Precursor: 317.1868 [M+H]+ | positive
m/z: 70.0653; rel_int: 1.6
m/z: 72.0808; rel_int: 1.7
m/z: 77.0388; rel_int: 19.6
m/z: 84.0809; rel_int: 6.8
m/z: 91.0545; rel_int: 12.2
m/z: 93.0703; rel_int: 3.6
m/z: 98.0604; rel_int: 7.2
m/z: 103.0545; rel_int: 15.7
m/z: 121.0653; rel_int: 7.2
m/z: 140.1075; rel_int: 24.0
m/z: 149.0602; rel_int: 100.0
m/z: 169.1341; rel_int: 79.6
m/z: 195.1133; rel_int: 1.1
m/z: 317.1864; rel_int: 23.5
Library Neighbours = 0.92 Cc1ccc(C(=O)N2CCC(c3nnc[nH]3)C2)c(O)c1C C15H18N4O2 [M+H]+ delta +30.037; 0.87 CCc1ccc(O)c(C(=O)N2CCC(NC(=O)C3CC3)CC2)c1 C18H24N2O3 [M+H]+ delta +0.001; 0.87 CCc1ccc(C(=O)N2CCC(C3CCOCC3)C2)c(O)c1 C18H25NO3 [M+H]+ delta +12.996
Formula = C18H24N2O3
Precursor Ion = C18H25N2O3+
Smiles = CCc1cc(C(=O)N2CCC(C(=O)N3CCCC3)C2)ccc1O
Name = 2-ethyl-4-[3-(pyrrolidine-1-carbonyl)pyrrolidine-1-carbonyl]phenol
Instrument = Bruker timsTOF Pro 2
Collision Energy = 20/40/60 eV combined
Ccs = 179.3
